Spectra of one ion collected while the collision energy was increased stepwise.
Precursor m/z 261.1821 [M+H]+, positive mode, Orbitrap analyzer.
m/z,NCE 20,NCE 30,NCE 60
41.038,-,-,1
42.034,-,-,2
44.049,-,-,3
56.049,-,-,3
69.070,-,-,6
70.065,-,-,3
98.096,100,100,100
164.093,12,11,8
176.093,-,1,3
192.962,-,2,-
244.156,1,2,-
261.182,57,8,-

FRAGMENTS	164.093 C7H10N5+, 98.096 C6H12N+
FORMULA	C13H20N6
SMILES	CN(CC1CCNCC1)c1ncnc2c1cnn2C
